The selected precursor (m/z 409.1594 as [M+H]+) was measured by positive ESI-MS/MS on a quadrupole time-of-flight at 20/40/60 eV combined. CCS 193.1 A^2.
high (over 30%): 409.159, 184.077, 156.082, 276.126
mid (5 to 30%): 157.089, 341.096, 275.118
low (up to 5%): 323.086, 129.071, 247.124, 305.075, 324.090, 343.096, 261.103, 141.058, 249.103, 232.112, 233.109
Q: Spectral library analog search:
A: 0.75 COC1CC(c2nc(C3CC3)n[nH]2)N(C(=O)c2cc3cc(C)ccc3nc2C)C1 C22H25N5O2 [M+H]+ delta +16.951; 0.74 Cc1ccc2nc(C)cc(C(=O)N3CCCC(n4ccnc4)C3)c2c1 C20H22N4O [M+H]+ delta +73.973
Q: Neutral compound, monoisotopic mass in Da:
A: 408.1508
Q: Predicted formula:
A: C23H24N2O3S
Q: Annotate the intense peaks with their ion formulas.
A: 341.096 C18H17N2O3S+; 323.086 C18H15N2O2S+; 276.126 C18H16N2O+; 275.118 C18H15N2O+; 247.124 C17H15N2+; 184.077 C12H10NO+; 157.089 C11H11N+; 156.082 C11H10N+
Q: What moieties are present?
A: amide; sulfone; benzene ring; pyridine
Q: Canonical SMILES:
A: Cc1ccc2cc(C(=O)Nc3cccc(S(=O)(=O)C4CCCC4)c3)c(C)nc2c1
